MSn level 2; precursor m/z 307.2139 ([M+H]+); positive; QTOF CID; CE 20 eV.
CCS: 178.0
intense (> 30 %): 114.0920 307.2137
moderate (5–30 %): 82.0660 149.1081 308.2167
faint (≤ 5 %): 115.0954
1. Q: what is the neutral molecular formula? C16H26N4O2
2. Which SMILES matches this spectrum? COC1CC(C(=O)NCc2ccn(C3CCCC3)n2)N(C)C1
3. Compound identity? (2S,4S)-N-[(1-cyclopentyl-1H-pyrazol-3-yl)methyl]-4-methoxy-1-methylpyrrolidine-2-carboxamide
